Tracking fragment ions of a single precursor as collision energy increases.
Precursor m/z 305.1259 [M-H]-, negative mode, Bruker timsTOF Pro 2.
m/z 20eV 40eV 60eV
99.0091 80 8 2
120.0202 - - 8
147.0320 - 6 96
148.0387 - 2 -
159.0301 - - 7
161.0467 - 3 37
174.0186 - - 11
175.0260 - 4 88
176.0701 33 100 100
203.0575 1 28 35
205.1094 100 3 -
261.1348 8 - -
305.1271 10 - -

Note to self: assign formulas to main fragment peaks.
205.1094 C10H13N4O-; 203.0575 C9H7N4O2-; 99.0091 C4H3O3-
Anyone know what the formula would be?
C14H18N4O4
Structure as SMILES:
CCn1c(=O)n(CC)c2nc(NC(=O)CCC(=O)O)ccc21
